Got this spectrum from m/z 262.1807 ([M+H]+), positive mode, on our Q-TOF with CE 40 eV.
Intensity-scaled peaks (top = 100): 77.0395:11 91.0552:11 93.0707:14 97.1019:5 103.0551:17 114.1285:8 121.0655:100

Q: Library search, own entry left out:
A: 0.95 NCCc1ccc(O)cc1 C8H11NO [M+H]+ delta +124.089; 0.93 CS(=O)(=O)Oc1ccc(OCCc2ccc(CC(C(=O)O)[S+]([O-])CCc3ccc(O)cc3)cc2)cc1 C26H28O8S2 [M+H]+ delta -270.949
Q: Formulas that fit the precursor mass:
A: C9H23N7S (-0.5 ppm), C16H23NO2 (+2.1 ppm), C13H24FNO3 (-2.3 ppm), C11H24ClN5 (+5.4 ppm), C9H20FN7O (+8.0 ppm)
Q: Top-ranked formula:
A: C16H23NO2
Q: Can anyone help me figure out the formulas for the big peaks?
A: 121.0655 C8H9O+, 103.0551 C8H7+, 93.0707 C7H9+
Q: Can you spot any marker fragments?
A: 91.0552 = benzyl/tropylium; 77.0395 = phenyl
Q: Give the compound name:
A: 1-(2,3-dimethylpiperidin-1-yl)-2-(3-hydroxyphenyl)propan-1-one
Q: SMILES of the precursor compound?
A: C1(C)CCCN(C(=O)C(C)c2cccc(O)c2)C1C
